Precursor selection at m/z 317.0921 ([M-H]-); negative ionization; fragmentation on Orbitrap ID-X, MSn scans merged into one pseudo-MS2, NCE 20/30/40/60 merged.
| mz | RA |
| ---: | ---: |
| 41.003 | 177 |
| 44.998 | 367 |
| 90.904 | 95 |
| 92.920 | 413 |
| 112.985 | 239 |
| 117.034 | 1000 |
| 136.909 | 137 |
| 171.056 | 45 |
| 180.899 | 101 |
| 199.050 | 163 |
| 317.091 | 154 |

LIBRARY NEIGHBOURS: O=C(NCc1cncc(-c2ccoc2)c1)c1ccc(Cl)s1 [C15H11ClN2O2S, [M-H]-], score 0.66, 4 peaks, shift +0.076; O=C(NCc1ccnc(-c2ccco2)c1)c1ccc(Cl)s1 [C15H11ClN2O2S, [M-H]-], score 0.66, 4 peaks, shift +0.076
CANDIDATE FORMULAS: C11H24ClO6P (-1.7 ppm), C12H24Cl2O5 (-2.2 ppm), C19H14N2O3 (-3.4 ppm), C17H13F3N2O (+4.3 ppm), C10H21F2N2O3PS (+4.8 ppm); 36 CHNOPSFCl formulas within 5 ppm
FORMULA: C19H14N2O3
PRECURSOR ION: C19H13N2O3-
FRAGMENTS: 199.050 C11H7N2O2-, 117.034 C8H5O-, 41.003 C2HO-
SMILES: O=C(NCc1cncc(-c2ccoc2)c1)c1cc2ccccc2o1
